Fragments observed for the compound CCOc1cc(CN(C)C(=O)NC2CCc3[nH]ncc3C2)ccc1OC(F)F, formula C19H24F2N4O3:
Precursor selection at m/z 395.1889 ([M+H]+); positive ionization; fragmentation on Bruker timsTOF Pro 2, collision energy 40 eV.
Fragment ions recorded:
121.077  123
123.045  203
151.076  763
153.035  82
164.071  53
164.083  205
201.073  1000
327.146  77
Ion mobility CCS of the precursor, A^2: 180.1
